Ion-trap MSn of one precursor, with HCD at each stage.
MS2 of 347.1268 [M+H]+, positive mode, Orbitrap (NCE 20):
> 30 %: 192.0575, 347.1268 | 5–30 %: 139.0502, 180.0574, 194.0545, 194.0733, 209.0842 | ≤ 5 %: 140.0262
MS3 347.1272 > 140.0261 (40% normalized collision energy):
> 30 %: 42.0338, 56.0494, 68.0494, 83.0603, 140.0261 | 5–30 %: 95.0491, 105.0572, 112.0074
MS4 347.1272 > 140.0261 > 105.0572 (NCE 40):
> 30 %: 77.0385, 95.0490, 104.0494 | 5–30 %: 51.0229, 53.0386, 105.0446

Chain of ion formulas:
C17H20ClN4O2+ -(C10H13N3O2)-> C7H7ClN+ -(Cl)-> C7H7N+
Formula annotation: C17H19ClN4O2
Tentative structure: COc1nccc(C(=O)NCC2CCN(c3ccc(Cl)cc3)C2)n1
